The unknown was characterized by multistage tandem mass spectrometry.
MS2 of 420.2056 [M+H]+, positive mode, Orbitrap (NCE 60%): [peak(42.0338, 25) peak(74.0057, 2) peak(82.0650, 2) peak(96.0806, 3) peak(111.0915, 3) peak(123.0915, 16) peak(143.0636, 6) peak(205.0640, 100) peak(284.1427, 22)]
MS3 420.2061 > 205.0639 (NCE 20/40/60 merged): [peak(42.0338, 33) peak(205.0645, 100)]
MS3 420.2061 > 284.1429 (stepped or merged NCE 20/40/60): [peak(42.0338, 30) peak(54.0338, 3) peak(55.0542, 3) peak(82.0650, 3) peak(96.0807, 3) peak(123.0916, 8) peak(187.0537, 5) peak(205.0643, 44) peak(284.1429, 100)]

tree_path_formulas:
C20H30N5O3S+ -(C7H8N2O)-> C13H22N3O2S+
- Top-ranked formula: C20H29N5O3S
- Proposed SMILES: C(Oc1cc2c(nn1)CCC2)C1CCN(S(=O)(=O)c2cn(C)c(C(C)C)n2)CC1
